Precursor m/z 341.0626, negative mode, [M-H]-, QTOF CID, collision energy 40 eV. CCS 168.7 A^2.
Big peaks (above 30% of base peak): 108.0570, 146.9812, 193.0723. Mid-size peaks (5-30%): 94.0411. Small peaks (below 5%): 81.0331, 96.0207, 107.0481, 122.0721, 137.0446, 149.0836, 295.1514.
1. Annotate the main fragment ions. 193.0723 C8H9N4O2-; 146.9812 C6H2ClF2-; 108.0570 C5H6N3-; 94.0411 C4H4N3-
2. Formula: C14H13ClF2N4O2
3. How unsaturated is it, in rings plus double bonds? 9
4. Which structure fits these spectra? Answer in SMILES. O=C(NCC1CCC(c2ncn[nH]2)O1)c1c(F)ccc(F)c1Cl
